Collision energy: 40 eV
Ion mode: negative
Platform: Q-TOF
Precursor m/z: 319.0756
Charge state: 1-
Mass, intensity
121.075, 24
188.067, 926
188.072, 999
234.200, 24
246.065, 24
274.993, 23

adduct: [M-H]-
neutral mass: 320.0831
formula: C15H16N2O4S
smiles: C(Cc1nc(C(=O)O)cs1)NC(=O)c1ccc(OC)cc1C
name: 2-{2-[(4-methoxy-2-methylphenyl)formamido]ethyl}-1,3-thiazole-4-carboxylic acid
